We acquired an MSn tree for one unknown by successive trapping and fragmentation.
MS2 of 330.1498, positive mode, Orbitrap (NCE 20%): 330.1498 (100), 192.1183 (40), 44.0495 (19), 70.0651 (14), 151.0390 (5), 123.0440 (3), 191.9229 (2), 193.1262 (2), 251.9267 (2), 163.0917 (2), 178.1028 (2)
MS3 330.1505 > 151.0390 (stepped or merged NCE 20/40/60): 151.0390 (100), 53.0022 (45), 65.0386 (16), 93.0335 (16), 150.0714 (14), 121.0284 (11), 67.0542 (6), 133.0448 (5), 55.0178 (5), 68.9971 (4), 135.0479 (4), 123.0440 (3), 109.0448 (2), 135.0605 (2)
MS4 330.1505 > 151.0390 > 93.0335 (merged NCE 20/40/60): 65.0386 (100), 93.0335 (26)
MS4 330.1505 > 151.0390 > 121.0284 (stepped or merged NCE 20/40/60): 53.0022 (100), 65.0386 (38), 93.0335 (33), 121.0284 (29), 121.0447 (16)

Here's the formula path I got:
C19H21FNO3+ -(C11H14FN)-> C8H7O3+ -(C2H2O2)-> C6H5O+
C19H21FNO3+ -(C11H14FN)-> C8H7O3+ -(CH2O)-> C7H5O2+
{"adduct": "[M+H]+", "formula": "C19H20FNO3", "smiles": "Fc1ccc(C2CCNCC2COc2ccc3c(c2)OCO3)cc1", "name": "paroxetine"}
